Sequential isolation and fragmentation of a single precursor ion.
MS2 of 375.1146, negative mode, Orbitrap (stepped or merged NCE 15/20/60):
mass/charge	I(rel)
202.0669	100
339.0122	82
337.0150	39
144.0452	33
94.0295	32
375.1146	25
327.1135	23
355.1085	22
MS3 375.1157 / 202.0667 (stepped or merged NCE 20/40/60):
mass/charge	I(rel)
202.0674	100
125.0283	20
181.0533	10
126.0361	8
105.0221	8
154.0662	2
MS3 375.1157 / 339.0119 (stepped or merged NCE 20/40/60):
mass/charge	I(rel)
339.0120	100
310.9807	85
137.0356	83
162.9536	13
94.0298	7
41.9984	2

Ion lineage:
C22H16FN2O3-, minus C7H8FNO3 gives C15H8N-
Q: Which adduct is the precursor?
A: [M-H]-
Q: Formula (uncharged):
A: C22H17FN2O3
Q: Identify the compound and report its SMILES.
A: O=C(Nc1c(F)cccc1Oc1ccccc1)C1CC(=O)Nc2ccccc21
